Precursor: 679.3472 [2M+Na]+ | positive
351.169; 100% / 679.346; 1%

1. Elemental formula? C19H24N2O3
2. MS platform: Bruker timsTOF Pro 2
3. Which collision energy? 20 eV
4. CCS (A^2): 263.1
